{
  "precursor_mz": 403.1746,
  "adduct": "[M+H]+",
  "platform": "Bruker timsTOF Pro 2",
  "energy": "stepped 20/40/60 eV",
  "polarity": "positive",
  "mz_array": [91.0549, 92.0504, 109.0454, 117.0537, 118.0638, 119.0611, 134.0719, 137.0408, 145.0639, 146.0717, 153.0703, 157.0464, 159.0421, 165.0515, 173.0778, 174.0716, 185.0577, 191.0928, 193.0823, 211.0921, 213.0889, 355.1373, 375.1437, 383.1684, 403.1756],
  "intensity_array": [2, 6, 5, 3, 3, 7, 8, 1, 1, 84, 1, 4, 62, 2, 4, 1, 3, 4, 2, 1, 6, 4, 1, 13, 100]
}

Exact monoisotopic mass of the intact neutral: 402.1667. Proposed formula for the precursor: C21H22F3N4O+. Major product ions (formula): 383.1684 C21H21F2N4O+; 355.1373 C19H17F2N4O+; 213.0889 C12H12F3+; 159.0421 C8H6F3+; 146.0717 C8H8N3+. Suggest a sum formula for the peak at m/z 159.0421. C8H6F3+. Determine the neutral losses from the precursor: FH (hydrogen fluoride) to 383.1684. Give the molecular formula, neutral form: C21H21F3N4O. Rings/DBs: 12. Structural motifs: amide, benzene ring, pyridine, pyrazole, trifluoromethyl. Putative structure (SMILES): Cc1cnc2c(cnn2CC(=O)NCC2(c3cccc(C(F)(F)F)c3)CCC2)c1.
